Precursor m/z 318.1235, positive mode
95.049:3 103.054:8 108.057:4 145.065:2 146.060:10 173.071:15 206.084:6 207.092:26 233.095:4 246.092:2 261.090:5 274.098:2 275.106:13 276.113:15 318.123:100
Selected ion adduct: [M+H]+
Possible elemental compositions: C12H25Cl2NO4 (+0.5 ppm), C19H15N3O2 (-0.6 ppm), C12H15N9S (-2.8 ppm), C14H18F3N3S (-3.6 ppm); 27 CHNOPSFCl formulas within 5 ppm
Which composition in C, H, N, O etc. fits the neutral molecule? C19H15N3O2
Contained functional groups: methoxy; benzene ring; pyrazole; pyrimidine
Structure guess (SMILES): COc1cccc(-c2cc3nc(-c4ccccc4)cc(=O)n3[nH]2)c1
MS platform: Orbitrap ID-X
Collision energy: NCE 20/30/45/60 merged
